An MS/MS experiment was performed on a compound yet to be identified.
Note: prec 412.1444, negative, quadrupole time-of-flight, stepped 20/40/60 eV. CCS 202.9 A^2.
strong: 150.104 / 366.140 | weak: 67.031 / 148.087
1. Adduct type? [M+HCOO]-
2. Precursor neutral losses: CH2O2 (formic acid from the adduct) to 366.140
3. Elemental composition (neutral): C19H21N5OS
4. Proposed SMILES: O=C(NCc1csc(-c2ccccc2)n1)N1CCCCC1c1cc[nH]n1
